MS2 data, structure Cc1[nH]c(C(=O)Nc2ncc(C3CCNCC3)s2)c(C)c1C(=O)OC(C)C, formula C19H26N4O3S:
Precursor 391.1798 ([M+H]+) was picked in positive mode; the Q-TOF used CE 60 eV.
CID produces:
mz,intensity,formula
79.055,3,C6H7+
80.050,4,
81.071,4,
82.066,11,C5H8N+
91.055,4,
92.051,5,C6H6N+
93.057,3,C6H7N+
94.066,7,C6H8N+
96.081,16,C6H10N+
108.081,39,C7H10N+
120.045,17,C7H6NO+
122.060,6,C7H8NO+
142.069,9,
148.040,15,C8H6NO2+
166.050,100,C8H8NO3+
184.091,19,C8H14N3S+
